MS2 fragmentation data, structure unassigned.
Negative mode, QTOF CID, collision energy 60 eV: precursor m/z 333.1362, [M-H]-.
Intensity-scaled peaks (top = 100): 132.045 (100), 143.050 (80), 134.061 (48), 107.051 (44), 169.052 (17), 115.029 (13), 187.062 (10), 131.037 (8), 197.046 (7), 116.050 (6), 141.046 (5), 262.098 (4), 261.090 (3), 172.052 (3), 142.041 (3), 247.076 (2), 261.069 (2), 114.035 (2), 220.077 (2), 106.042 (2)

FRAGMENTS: 169.052 C9H5N4-, 143.050 C10H7O-, 134.061 C8H8NO-, 132.045 C8H6NO-, 107.051 C7H7O-
FORMULA: C19H18N4O2
RDBE: 13
SMILES: Cc1cccc2c1OCCC2NC(=O)c1ccc(-c2ncn[nH]2)cc1
NAME: N-[(4S)-8-methyl-3,4-dihydro-2H-1-benzopyran-4-yl]-4-(1H-1,2,4-triazol-5-yl)benzamide
